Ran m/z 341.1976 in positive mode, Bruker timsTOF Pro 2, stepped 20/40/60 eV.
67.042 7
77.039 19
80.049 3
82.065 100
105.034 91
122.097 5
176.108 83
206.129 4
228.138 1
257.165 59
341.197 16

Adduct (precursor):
[M+H]+
Formula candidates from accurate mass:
C11H26ClFN8O (+0.3 ppm), C19H24N4O2 (+1.2 ppm), C11H29ClN8S (-6.2 ppm), C11H25FN6O5 (+9.6 ppm); 38 CHNOPSFCl formulas within 10 ppm
Molecular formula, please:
C19H24N4O2
Top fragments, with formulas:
257.165 C16H21N2O+, 206.129 C11H16N3O+, 176.108 C11H14NO+, 122.097 C8H12N+, 105.034 C7H5O+, 82.065 C5H8N+, 77.039 C6H5+, 67.042 C4H5N+
List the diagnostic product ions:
105.034 = benzoyl; 77.039 = phenyl
Candidate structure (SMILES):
Cc1nnc(CN2C3CCC2CC(N(C)C(=O)c2ccccc2)C3)o1
